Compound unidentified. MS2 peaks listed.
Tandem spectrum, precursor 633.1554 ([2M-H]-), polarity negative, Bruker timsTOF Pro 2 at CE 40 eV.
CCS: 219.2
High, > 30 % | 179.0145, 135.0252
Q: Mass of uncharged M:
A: 317.0812
Q: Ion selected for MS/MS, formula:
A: C30H23F2N6O8-
Q: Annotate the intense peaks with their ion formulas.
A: 179.0145 C9H4FO3-, 135.0252 C8H4FO-
Q: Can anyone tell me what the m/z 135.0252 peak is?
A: C8H4FO-
Q: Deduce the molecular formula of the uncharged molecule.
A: C15H12FN3O4
Q: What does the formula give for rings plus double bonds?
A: 11
Q: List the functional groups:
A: ester, amide, benzene ring, furan, pyrazole, aryl fluoride
Q: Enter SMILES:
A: O=C(NCCOC(=O)c1cc2cc(F)ccc2o1)c1ccn[nH]1
